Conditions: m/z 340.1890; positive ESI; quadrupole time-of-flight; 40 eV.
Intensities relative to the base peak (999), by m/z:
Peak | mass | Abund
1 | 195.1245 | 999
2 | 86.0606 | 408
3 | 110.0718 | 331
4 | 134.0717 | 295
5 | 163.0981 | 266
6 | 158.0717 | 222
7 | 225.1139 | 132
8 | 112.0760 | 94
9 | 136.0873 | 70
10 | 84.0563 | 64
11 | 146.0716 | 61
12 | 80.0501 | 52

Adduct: [M+H]+
Suggest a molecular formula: C17H21N7O
SMILES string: COC1CC(c2nc(C)n[nH]2)N(Cc2ncnn2-c2ccccc2)C1
